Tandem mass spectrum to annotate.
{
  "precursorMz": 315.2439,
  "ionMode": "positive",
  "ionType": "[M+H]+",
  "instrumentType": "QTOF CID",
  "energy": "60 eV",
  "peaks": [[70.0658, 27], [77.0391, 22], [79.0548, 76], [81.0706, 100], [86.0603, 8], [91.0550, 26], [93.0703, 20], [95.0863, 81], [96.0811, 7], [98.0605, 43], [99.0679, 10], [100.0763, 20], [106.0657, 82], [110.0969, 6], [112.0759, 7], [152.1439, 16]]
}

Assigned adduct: [M+H]+. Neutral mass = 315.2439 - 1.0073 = 314.2366 Da.
Filtering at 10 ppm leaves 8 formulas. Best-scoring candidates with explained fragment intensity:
C17H31FN2O2 -1.1 ppm, 76%
C20H30N2O +2.6 ppm, 100%
C18H35O2P -2.7 ppm, 50%
C13H27FN8 +7.5 ppm, 86%
C17H34N2OS -8.2 ppm, 76%
Best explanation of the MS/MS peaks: C20H30N2O (+2.6 ppm, RDBE 7).
Assign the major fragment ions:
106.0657 C7H8N+, loss of C13H23NO
98.0605 C5H8NO+, loss of C15H23N
95.0863 C7H11+, loss of C13H20N2O
93.0703 C7H9+, loss of C13H22N2O
91.0550 C7H7+, loss of C13H24N2O; benzyl/tropylium
81.0706 C6H9+, loss of C14H22N2O
79.0548 C6H7+, loss of C14H24N2O
77.0391 C6H5+, loss of C14H26N2O; phenyl
70.0658 C4H8N+, loss of C16H23NO; pyrrolinium (proline/pyrrolidine immonium)
Substructures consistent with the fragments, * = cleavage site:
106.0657 *C(N)c1ccccc1
98.0605 *C(=O)N1CCCC1*
95.0863 *C(*)CC1CCCC1
91.0550 *C(*)c1ccccc1
The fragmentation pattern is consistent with CC(C(=O)N1CCCC1CC1CCCC1)C(N)c1ccccc1, formula C20H30N2O.
